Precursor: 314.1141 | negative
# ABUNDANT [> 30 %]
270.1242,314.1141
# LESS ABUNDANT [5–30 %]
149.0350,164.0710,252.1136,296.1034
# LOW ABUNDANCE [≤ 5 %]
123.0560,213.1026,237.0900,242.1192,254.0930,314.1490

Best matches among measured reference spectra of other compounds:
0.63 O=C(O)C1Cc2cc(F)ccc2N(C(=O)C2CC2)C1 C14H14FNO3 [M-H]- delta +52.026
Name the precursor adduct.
[M-H]-
How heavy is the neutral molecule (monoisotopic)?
315.1219
What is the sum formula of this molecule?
C16H17N3O4
Calculated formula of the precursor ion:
C16H16N3O4-
What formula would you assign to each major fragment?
296.1034 C16H14N3O3-; 270.1242 C15H16N3O2-; 252.1136 C15H14N3O-; 164.0710 C9H10NO2-; 149.0350 C7H5N2O2-
Compound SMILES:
c1(C(=O)N(C)Cc2ccc(C(=O)O)cc2)c(C)c(C)n[nH]c1=O
MS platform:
Orbitrap ID-X
CE:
20% (normalized)
